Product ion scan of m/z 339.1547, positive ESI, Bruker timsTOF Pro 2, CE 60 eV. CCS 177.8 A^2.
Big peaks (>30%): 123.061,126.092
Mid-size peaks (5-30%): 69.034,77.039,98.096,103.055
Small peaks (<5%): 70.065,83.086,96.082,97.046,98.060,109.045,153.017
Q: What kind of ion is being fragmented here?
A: [M+H]+
Q: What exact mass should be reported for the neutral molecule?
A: 338.1464
Q: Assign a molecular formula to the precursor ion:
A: C17H24FN2O2S+
Q: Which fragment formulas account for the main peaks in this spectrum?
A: 126.092 C7H12NO+, 123.061 C8H8F+, 103.055 C8H7+, 98.096 C6H12N+, 98.060 C5H8NO+, 77.039 C6H5+, 69.034 C4H5O+
Q: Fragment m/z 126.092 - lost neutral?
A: C10H12FNOS
Q: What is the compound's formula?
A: C17H23FN2O2S
Q: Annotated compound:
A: N-({4-fluoro-2-[(methylsulfanyl)methyl]phenyl}methyl)-2-(2-oxopyrrolidin-1-yl)butanamide
Q: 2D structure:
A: CCC(C(=O)NCc1ccc(F)cc1CSC)N1CCCC1=O
